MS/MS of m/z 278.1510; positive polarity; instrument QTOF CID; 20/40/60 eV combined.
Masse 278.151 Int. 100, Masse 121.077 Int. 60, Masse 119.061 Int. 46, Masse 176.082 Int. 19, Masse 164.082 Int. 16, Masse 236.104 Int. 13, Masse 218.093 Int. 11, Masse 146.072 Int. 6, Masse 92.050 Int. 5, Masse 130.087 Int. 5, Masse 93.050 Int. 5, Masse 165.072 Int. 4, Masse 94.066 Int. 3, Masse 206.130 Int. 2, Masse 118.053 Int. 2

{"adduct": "[M+H]+", "neutral_mass": "277.1426", "candidate_formulas": "C11H20FN3O4 (-0.2 ppm), C14H19N3O3 (+3.9 ppm), C12H16FN7 (-5.0 ppm), C9H19F4N3O2 (+8.6 ppm); 12 CHNOPSFCl formulas within 10 ppm", "formula": "C14H19N3O3", "fragments": "236.104 C11H14N3O3+, 218.093 C11H12N3O2+, 176.082 C9H10N3O+, 164.082 C8H10N3O+, 146.072 C8H8N3+, 121.077 C7H9N2+, 119.061 C7H7N2+, 92.050 C6H6N+", "smiles": "N(CCC(=O)O)(C(=O)c1ccnc(C2CC2)n1)C(C)C"}
